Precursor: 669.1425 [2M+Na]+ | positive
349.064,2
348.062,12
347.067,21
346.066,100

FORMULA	C14H17N3O2S2
INSTRUMENT	Bruker timsTOF Pro 2
COLLISION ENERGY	20 eV
CCS	248.4
